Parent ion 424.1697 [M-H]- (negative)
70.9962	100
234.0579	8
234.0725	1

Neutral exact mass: 425.1773. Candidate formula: C23H27N3O3S. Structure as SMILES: COc1ccc(-c2nc(C)c(C(=O)NCc3ccc(CN(C)C)cc3)s2)cc1OC. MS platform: Bruker timsTOF Pro 2. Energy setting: 40 eV. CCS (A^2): 224.5.
